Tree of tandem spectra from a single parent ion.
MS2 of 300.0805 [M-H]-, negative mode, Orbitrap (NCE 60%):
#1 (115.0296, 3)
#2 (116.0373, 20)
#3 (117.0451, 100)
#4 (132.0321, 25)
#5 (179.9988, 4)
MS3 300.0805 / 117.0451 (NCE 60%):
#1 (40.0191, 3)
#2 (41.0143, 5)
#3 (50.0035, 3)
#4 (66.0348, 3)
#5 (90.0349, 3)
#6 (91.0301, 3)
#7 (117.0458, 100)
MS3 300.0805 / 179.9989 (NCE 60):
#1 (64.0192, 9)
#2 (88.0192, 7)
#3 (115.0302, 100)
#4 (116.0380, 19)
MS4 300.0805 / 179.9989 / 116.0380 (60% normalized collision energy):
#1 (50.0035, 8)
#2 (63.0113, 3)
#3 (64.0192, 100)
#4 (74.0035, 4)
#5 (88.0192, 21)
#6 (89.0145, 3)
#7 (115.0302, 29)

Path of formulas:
C15H14N3O2S-, minus C8H9NO2S gives C7H5N2-
C15H14N3O2S-, minus C8H10N gives C7H4N2O2S-, minus O2S gives C7H4N2-
Elemental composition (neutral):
C15H15N3O2S
What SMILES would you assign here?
Cc1ccc(C)c(NS(=O)(=O)c2c[nH]c3ncccc23)c1
